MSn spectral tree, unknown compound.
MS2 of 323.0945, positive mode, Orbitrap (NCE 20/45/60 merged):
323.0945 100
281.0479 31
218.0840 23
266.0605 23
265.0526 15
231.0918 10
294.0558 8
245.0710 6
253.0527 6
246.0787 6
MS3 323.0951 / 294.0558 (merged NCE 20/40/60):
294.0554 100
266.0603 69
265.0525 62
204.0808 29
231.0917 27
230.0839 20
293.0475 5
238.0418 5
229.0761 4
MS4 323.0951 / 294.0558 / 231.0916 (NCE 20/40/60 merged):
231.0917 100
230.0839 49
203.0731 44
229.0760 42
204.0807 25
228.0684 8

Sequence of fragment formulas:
C19H16ClN2O+, minus C2H5 gives C17H11ClN2O+, minus CClO gives C16H11N2+
1. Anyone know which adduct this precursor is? [M+H-H2O]+
2. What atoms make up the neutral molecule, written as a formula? C19H17ClN2O2
3. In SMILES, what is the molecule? c12ccc(Cl)cc1C(O)(c1c[nH]c3ccccc13)C(=O)N2CCC
4. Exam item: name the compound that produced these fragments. 5-chloro-1-propyl-3-hydroxy-1,3-dihydro-3,3'-(1'H,2H)-bisindol-2-one
